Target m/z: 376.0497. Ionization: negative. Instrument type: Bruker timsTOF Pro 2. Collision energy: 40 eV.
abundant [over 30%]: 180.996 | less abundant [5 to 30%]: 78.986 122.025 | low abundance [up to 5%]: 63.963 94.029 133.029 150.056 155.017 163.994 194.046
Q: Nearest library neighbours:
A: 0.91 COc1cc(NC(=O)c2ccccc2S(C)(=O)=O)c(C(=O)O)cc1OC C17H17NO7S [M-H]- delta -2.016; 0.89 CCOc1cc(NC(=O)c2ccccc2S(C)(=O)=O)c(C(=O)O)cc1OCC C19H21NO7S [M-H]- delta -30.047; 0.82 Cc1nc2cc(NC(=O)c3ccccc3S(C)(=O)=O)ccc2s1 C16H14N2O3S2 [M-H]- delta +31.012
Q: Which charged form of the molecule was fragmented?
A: [M-H]-
Q: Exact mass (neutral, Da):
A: 377.0569
Q: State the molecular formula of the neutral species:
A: C17H15NO7S
Q: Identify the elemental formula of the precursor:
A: C17H14NO7S-
Q: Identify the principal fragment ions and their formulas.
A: 194.046 C9H8NO4-; 180.996 C8H5O3S-; 155.017 C7H7O2S-; 122.025 C6H4NO2-; 78.986 CH3O2S-; 63.963 O2S-
Q: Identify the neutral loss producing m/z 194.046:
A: C8H6O3S
Q: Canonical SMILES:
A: c1(C(=O)O)cc2c(cc1NC(=O)c1ccccc1S(C)(=O)=O)OCCO2
